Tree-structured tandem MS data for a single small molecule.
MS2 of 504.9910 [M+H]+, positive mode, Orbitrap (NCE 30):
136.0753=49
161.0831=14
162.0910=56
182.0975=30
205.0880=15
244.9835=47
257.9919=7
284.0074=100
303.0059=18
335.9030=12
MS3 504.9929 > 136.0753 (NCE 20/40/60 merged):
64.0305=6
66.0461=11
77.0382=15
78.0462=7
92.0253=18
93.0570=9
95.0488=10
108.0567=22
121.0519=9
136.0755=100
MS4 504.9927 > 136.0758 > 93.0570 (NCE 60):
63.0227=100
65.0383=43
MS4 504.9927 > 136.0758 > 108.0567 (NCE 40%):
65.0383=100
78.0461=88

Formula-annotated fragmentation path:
C22H20Br2FN2O+ -(C14H10Br2FN)-> C8H10NO+ -(C2H3O)-> C6H7N+
C22H20Br2FN2O+ -(C14H10Br2FN)-> C8H10NO+ -(CH2N)-> C7H8O+
Question: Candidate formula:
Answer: C22H19Br2FN2O
Question: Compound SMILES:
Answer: COc1cccc(NCC(F)Cn2c3ccc(Br)cc3c3cc(Br)ccc32)c1
Question: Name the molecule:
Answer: P7C3-A20
